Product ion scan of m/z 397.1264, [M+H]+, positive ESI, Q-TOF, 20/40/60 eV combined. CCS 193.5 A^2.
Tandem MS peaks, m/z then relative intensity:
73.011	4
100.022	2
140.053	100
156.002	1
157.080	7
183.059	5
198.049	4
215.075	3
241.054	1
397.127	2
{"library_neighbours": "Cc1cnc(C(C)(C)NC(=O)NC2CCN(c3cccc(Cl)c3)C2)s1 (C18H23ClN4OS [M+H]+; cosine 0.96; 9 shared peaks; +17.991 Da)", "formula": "C18H22ClFN4OS", "precursor_ion": "C18H23ClFN4OS+", "fragments": "198.049 C10H10ClFN+; 183.059 C8H11N2OS+; 157.080 C7H13N2S+; 140.053 C7H10NS+", "rdbe": "9", "smiles": "Cc1cnc(C(C)(C)NC(=O)NC2CCN(c3ccc(Cl)c(F)c3)C2)s1"}
